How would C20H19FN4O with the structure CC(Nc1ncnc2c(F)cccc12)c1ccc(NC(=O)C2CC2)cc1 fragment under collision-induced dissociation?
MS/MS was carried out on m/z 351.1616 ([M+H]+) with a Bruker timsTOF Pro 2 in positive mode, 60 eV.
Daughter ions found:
120.082 <1000>, 164.063 <250>, 147.037 <153>, 103.055 <104>, 77.039 <36>, 69.034 <35>, 93.058 <31>, 118.066 <30>, 93.071 <28>, 94.066 <25>, 119.074 <22>
Ion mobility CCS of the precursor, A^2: 194.0
